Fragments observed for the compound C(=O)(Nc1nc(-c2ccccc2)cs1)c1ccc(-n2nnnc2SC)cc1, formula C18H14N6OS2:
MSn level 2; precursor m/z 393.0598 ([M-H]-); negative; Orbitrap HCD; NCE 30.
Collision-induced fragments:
mass/charge | RelativeIntensity [%] | annotation
174.0250 | 100 | C9H6N2S-
318.0573 | 28 | 
185.0461 | 12 | 
163.0328 | 2 | 
